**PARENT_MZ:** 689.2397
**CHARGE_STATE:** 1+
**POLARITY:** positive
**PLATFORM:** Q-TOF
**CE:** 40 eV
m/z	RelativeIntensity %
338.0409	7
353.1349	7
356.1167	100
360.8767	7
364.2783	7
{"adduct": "[2M+Na]+", "formula": "C17H20ClN3O2", "precursor_ion": "C34H40Cl2N6NaO4+"}
